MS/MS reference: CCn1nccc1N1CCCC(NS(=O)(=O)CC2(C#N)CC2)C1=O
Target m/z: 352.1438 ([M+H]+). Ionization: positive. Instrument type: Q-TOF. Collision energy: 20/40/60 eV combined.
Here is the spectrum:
mz <- c(70.0651, 80.0493, 83.0479, 94.0405, 96.0558, 109.0633, 122.0718, 124.0872, 136.0874, 149.1077, 151.0978, 163.0979, 164.1189, 177.1021, 191.1297, 192.1140, 215.1293, 243.1604, 288.1821, 352.1443)
rel_int <- c(34, 39, 28, 32, 63, 27, 83, 83, 213, 46, 31, 74, 158, 32, 105, 32, 61, 46, 56, 1000)
assignment <- c("C4H8N+", "C5H6N+", "C5H7O+", "C4H4N3+", "C4H6N3+", NA, "C6H8N3+", "C6H10N3+", "C7H10N3+", "C9H13N2+", "C7H11N4+", "C8H11N4+", "C9H14N3+", "C10H13N2O+", "C10H15N4+", "C10H14N3O+", NA, NA, NA, "C15H22N5O3S+")
